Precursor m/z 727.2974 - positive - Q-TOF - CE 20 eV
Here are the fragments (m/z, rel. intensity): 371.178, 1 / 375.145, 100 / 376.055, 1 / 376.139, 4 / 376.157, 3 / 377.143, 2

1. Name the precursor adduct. [2M+Na]+
2. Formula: C19H20N4O3
